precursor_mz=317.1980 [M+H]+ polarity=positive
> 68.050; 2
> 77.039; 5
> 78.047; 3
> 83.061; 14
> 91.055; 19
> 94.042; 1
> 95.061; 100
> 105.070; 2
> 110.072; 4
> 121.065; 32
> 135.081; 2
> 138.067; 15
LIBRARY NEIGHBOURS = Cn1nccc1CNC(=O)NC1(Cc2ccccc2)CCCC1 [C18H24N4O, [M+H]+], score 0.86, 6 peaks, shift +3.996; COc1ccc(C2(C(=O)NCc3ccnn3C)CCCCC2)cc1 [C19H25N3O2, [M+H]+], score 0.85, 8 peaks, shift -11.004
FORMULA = C17H24N4O2
FRAGMENTS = 138.067 C6H8N3O+, 95.061 C5H7N2+, 91.055 C7H7+
SMILES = COc1cccc(C(C)(C)CNC(=O)NCc2ccnn2C)c1
INSTRUMENT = Bruker timsTOF Pro 2
COLLISION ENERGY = 60 eV
CCS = 170.3
